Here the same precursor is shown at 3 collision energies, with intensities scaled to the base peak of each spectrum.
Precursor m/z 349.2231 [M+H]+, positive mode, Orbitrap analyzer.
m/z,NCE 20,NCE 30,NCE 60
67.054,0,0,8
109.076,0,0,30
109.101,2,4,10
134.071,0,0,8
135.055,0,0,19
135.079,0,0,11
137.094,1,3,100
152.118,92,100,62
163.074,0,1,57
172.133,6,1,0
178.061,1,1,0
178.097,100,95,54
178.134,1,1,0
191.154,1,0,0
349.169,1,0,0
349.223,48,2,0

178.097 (C9H12N3O+) is most intense at low collision energy but is overtaken by 137.094 (C7H11N3+) at high collision energy.
1. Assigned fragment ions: 178.097 C9H12N3O+; 163.074 C8H9N3O+; 152.118 C8H14N3+; 137.094 C7H11N3+; 135.079 C7H9N3+; 135.055 C7H7N2O+; 109.076 C6H9N2+
2. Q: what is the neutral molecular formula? C18H28N4O3
3. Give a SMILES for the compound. Cc1ccc(NC(=O)NC(C)C2CC(C(=O)O)C2(C)C)c(N(C)C)n1
